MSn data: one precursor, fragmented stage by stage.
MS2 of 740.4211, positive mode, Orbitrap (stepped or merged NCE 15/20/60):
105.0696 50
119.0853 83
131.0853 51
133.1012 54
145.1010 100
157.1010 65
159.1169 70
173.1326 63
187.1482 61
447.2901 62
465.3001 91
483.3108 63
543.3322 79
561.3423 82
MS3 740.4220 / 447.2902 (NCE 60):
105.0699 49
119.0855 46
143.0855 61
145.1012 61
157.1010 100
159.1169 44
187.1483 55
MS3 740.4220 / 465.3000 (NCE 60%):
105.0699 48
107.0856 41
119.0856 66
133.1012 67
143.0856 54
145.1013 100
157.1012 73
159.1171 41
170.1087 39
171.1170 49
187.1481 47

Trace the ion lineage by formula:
C38H62NO13+, minus C8H23NO10 gives C30H39O3+
C38H62NO13+, minus C8H21NO9 gives C30H41O4+
{"adduct": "[M+NH4]+", "formula": "C38H58O13", "smiles": "C1(O)C(O)C(CO)OC(OCC23CCC4(C(=O)O2)C(O)CC2(C)C(=CCC5C6(C)CC(O)C(OC(C)=O)C(C)(C)C6CCC52C)C4C3(C)O)C1O"}
